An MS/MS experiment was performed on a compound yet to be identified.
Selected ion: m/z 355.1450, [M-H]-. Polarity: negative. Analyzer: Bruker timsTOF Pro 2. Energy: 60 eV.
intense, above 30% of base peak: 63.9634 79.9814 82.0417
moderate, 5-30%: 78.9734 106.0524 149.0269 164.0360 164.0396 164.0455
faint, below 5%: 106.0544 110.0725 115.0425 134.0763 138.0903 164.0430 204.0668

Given [M-H]-, one obtains M = 355.1450 + 1.0073 = 356.1523 Da.
The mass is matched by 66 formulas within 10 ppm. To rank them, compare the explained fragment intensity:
C15H24N4O4S +1.3 ppm, 100%
C10H25ClN8O2S +3.7 ppm, 96%
C14H29ClN2O4S -3.9 ppm, 90%
C12H25FN4O5S -1.9 ppm, 88%
Top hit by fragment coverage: C15H24N4O4S [+1.3 ppm, RDBE 6]
Which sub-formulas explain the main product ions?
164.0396 C5H10NO3S-, loss of C10H13N3O
149.0269 C5H9O3S-, loss of C10H14N4O
110.0725 C5H8N3-, loss of C10H15NO4S
82.0417 C3H4N3-, loss of C12H19NO4S
79.9814 H2NO2S-, loss of C15H21N3O2
78.9734 HNO2S-, loss of C15H22N3O2
63.9634 O2S-, loss of C15H23N4O2
Cleavage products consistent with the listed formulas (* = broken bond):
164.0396 *NS(=O)(=O)CC1CCOC1
149.0269 *S(=O)(=O)CC1CCOC1
110.0725 *N(*)c1ccnn1CC
79.9814 *NS(*)(=O)=O
Identification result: N-[1-(1-ethyl-1H-pyrazol-5-yl)-2-oxopiperidin-3-yl]-1-(oxolan-3-yl)methanesulfonamide (C15H24N4O4S) with SMILES CCn1nccc1N1CCCC(NS(=O)(=O)CC2CCOC2)C1=O.
